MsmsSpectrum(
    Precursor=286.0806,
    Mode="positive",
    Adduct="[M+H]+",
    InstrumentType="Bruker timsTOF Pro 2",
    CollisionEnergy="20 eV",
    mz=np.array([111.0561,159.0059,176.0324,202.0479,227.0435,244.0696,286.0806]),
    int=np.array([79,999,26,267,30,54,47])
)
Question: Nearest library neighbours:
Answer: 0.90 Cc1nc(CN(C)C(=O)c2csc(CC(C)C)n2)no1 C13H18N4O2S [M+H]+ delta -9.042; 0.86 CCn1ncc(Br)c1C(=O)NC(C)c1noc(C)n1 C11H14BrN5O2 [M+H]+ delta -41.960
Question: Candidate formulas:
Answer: C8H20N3O2PS2 (-0.5 ppm), C9H12ClN7O2 (-2.7 ppm), C12H10F3N3O2 (+2.8 ppm), C14H11N3O4 (-5.7 ppm); 32 CHNOPSFCl formulas within 10 ppm
Question: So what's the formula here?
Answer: C12H10F3N3O2
Question: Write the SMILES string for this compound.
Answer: Cc1nc(C(C)NC(=O)c2c(F)ccc(F)c2F)no1
